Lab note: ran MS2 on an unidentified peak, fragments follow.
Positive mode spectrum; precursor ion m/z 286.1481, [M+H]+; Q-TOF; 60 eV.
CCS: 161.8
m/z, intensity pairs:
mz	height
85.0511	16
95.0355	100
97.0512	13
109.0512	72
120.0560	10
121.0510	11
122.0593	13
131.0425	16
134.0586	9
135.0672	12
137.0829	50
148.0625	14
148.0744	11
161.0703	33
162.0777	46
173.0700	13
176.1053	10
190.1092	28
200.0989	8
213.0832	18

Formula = C12H17F2N5O
Smiles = CCCc1cc(N(CCO)CC(F)F)n2ncnc2n1
